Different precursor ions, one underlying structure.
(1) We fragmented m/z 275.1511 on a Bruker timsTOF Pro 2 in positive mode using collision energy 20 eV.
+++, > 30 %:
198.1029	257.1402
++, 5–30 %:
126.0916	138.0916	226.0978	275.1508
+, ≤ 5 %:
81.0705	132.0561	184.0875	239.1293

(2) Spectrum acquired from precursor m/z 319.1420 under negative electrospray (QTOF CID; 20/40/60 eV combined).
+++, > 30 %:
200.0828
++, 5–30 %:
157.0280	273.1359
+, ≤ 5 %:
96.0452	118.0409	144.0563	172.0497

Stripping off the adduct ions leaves 274.1438 from 275.1511 as [M+H]+; 274.1438 from 319.1420 as [M+HCOO]-.
1. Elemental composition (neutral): C14H18N4O2
2. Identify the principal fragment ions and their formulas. from the [M+H]+ precursor, 257.1402 C14H17N4O+; 226.0978 C13H12N3O+; 198.1029 C12H12N3+; 138.0916 C8H12NO+; 126.0916 C7H12NO+
3. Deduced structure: CNC(=O)CC1(O)CCCN(c2cccc(C#N)n2)C1
